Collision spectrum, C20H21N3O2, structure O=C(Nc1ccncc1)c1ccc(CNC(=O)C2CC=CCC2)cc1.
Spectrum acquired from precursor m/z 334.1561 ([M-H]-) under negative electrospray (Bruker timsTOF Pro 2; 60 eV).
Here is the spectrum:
90.048: 18 "C7H6-"; 93.046: 18 "C5H5N2-"; 94.031: 16 "C5H4NO-"; 104.051: 16 "C7H6N-"; 119.025: 71 "C6H3N2O-"; 124.077: 11 "C7H10NO-"; 160.077: 16 "C10H10NO-"; 197.072: 9 "C12H9N2O-"; 209.072: 29 "C13H9N2O-"; 210.080: 100 "C13H10N2O-"; 224.083: 26 "C13H10N3O-"; 280.110: 30 "C16H14N3O2-"
Ion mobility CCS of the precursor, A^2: 196.9
